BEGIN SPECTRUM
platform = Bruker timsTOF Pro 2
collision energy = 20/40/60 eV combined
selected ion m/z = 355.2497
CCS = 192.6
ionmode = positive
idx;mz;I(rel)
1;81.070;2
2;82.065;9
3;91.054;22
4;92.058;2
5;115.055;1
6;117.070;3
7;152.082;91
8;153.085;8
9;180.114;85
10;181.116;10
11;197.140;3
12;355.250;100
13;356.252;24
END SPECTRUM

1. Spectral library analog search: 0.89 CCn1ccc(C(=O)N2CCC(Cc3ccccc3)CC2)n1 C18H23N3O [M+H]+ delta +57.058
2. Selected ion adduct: [M+H]+
3. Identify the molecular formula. C21H30N4O
4. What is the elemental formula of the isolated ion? C21H31N4O+
5. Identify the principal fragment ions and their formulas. 180.114 C9H14N3O+, 152.082 C7H10N3O+, 117.070 C9H9+, 91.054 C7H7+, 82.065 C5H8N+
6. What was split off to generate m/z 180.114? C12H17N
7. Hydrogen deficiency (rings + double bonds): 9
8. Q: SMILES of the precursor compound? c12nn(CCCNC3CCC(c4ccccc4)CC3)c(=O)n1CCCC2
9. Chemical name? 2-{3-[(4-phenylcyclohexyl)amino]propyl}-2H,3H,5H,6H,7H,8H-[1,2,4]triazolo[4,3-a]pyridin-3-one
